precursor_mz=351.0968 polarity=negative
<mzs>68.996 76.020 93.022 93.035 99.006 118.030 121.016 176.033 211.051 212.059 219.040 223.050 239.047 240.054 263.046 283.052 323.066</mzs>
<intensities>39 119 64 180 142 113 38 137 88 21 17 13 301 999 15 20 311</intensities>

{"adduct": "[M-H]-", "neutral_mass": "352.1035", "formula": "C17H15F3N2O3", "neutral_losses": "C2H4 (ethylene) to 323.066", "groups": "amide; benzene ring; pyridine; trifluoromethyl", "smiles": "O=C(NC1CCOc2ccccc21)c1ccc(OCC(F)(F)F)nc1", "instrument": "Bruker timsTOF Pro 2", "collision_energy": "40 eV", "ccs": "183.8"}
